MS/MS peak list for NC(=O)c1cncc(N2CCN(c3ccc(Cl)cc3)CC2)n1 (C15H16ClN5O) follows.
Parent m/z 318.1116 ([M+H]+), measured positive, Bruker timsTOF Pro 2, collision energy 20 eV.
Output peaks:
(165.0775,8)
(219.0683,3)
(220.0760,4)
(273.0909,100)
(301.0853,17)
(318.1123,76)
